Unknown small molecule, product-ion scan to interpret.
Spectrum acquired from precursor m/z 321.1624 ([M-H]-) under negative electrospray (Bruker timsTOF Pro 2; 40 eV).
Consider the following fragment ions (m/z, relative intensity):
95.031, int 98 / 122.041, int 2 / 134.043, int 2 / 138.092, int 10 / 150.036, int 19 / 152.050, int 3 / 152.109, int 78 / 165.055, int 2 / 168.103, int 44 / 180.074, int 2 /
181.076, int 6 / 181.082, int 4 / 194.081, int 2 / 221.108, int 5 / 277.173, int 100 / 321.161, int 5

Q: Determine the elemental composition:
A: C17H23FN2O3
Q: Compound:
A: 3-[1-({[(4-fluorophenyl)methyl]carbamoyl}methyl)piperidin-2-yl]propanoic acid
Q: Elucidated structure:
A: O=C(O)CCC1CCCCN1CC(=O)NCc1ccc(F)cc1
